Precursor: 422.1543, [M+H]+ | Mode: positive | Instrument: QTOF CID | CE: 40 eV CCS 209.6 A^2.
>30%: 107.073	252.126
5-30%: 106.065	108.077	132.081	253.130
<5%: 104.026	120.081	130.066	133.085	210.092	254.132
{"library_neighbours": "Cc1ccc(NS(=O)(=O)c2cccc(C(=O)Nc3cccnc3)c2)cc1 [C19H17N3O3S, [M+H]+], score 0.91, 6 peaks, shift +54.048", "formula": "C23H23N3O3S", "precursor_ion": "C23H24N3O3S+", "fragments": "252.126 C16H16N2O+, 132.081 C9H10N+, 107.073 C7H9N+, 106.065 C7H8N+", "rdbe": "14", "groups": "amide; aniline nitrogen; sulfonamide; benzene ring; pyridine", "smiles": "CN(c1ccccc1)S(=O)(=O)c1ccc(C(=O)NCC2(c3ccncc3)CC2)cc1"}
